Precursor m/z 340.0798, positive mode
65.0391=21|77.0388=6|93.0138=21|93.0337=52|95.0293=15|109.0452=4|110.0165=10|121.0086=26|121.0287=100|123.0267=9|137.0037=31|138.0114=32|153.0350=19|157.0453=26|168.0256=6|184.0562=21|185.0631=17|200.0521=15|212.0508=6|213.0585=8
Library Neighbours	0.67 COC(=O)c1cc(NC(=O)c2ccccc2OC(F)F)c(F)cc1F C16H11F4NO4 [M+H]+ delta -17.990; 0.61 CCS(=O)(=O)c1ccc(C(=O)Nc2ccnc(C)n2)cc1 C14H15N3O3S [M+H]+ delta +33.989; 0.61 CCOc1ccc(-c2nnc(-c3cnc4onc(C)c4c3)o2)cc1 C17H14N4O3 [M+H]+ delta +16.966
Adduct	[M+H]+
Formula	C16H12F3NO4
Rdbe	10
Smiles	COC(=O)c1cc(NC(=O)c2ccccc2OC(F)F)ccc1F
Name	methyl 5-[2-(difluoromethoxy)benzamido]-2-fluorobenzoate
Instrument	Bruker timsTOF Pro 2
Collision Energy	60 eV
Ccs	174.5
